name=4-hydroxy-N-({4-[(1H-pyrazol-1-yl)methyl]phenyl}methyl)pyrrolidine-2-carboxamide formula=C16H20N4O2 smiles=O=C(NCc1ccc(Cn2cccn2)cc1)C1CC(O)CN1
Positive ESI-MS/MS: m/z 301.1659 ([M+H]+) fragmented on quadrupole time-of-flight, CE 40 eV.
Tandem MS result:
LOW ABUNDANCE [<5%]: [91.054 [C7H7+] / 119.074 [C8H9N+] / 141.066 [C6H9N2O2+] / 144.081 [C10H10N+]]
LESS ABUNDANT [5-30%]: [68.050 [C4H6N+] / 93.070 [C7H9+] / 171.092 [C11H11N2+]]
ABUNDANT [>30%]: [86.060 [C4H8NO+] / 120.081 [C8H10N+]]
